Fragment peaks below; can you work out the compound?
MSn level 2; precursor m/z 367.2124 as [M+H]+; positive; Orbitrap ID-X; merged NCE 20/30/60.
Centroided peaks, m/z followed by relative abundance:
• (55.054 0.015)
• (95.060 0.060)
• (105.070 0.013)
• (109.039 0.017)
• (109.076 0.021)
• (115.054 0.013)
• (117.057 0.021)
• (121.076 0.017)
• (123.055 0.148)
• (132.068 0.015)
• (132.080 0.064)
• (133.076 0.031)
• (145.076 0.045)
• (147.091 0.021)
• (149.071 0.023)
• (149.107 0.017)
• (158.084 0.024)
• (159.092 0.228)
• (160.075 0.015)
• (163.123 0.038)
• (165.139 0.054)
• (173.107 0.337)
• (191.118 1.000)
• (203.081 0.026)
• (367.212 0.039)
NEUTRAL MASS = 366.2056
FRAGMENTS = 191.118 C11H15N2O+; 173.107 C11H13N2+; 159.092 C10H11N2+
FORMULA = C21H26N4O2
RDBE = 11
SMILES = Cn1cc(C(=O)NCCC2C(=O)Nc3ccccc32)c(C2CCCCC2)n1
